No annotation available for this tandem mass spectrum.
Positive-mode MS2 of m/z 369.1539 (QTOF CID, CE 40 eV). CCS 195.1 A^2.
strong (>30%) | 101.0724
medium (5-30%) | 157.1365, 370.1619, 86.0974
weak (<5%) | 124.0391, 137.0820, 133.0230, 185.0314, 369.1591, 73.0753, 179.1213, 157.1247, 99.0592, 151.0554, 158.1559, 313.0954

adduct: [M+Na]+
formula: C17H22N4O4
smiles: CN(CC(=O)NC(C)(C)C)Cc1nc(-c2ccc3c(c2)OCO3)no1
